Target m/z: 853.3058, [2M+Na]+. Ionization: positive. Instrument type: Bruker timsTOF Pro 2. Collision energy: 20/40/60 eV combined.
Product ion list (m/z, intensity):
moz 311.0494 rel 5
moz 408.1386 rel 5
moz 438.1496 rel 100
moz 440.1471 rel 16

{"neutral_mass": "415.1599", "precursor_ion": "C36H58N6NaO8S4+", "fragments": "408.1386 C17H27N3NaO3S2+; 311.0494 C11H16N2NaO3S2+", "formula": "C18H29N3O4S2", "rdbe": "6", "groups": "sulfonamide, urea, piperidine, thiophene", "smiles": "O1CCC12CCN(C(=O)NCCc1ccc(S(=O)(=O)N(CC)CC)s1)CC2", "name": "N-{2-[5-(diethylsulfamoyl)thiophen-2-yl]ethyl}-1-oxa-7-azaspiro[3.5]nonane-7-carboxamide"}
